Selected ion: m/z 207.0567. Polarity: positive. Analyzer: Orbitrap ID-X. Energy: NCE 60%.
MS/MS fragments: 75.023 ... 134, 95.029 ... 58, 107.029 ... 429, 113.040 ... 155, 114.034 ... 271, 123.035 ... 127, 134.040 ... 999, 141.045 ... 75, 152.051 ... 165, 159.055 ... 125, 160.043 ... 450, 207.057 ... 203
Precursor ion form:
[M+H]+
Neutral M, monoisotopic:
206.0492
What's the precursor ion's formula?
C10H8FN2O2+
Top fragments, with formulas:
160.043 C9H5FN2+, 159.055 C9H7N2O+, 75.023 C6H3+
What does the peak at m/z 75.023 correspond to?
C6H3+
Which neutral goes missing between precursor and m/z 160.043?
CH3O2
Which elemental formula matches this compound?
C10H7FN2O2
What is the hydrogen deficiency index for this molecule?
8
What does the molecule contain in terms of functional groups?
carboxylic acid, benzene ring, pyrazole, aryl fluoride
What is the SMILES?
O=C(O)c1ccn(-c2ccccc2F)n1
Name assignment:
1-(2-fluorophenyl)-1H-pyrazole-3-carboxylic acid
